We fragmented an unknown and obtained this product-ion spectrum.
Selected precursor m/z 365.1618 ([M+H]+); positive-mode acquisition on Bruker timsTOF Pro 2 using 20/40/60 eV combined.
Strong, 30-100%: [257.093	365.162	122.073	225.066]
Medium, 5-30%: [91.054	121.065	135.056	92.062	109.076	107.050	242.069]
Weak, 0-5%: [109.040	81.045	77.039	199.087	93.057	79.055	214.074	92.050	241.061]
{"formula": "C20H20N4O3", "groups": "methoxy, urea, benzene ring, pyridine", "smiles": "c1ncccc1CNC(=O)Nc1ccc(Oc2ccc(C)cc2OC)nc1"}
